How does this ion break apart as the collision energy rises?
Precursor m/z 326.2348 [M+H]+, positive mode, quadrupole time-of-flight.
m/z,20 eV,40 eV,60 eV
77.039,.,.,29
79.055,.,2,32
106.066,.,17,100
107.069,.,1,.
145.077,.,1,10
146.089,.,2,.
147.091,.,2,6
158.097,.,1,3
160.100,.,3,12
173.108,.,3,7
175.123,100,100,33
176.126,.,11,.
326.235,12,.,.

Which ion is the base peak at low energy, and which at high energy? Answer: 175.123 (C11H15N2+) and 106.066 (C7H8N+), respectively.
Question: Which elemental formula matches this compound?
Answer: C19H27N5
Question: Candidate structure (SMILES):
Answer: Cc1ccc(CNc2ccnc(C(C)(C)C)n2)c(N2CCCC2)n1
Question: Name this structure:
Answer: 2-tert-butyl-N-{[6-methyl-2-(pyrrolidin-1-yl)pyridin-3-yl]methyl}pyrimidin-4-amine
